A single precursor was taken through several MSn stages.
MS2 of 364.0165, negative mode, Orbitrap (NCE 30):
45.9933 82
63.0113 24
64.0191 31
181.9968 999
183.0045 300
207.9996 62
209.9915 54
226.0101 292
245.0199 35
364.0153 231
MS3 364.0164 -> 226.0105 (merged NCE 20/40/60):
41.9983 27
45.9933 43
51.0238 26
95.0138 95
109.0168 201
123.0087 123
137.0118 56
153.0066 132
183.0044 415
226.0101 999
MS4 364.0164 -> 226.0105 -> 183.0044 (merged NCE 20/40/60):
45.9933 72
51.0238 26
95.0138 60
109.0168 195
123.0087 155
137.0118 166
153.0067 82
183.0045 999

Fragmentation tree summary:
C12H6N5O9- -(C5H2N2O3)-> C7H4N3O6- -(CHNO)-> C6H3N2O5-
adduct: [M-H]-
formula: C12H7N5O9
smiles: c1(C(=O)NN=Cc2ccc([N+](=O)[O-])o2)cc([N+](=O)[O-])cc([N+](=O)[O-])c1O
name: Nifursol
